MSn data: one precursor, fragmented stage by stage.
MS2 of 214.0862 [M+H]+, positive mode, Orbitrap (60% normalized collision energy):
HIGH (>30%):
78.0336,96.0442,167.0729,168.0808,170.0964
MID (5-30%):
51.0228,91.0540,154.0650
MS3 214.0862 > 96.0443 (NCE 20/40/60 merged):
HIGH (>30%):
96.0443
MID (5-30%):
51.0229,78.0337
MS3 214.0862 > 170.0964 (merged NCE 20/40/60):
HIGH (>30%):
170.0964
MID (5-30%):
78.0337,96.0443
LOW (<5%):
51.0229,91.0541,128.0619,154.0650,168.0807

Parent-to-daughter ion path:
C13H12NO2+ -(CO2)-> C12H12N+
Q: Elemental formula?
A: C13H11NO2
Q: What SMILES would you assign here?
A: Cc1c(C(=O)O)cccc1-c1ccccn1
Q: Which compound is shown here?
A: 2-methyl-3-(pyridin-2-yl)benzoic acid
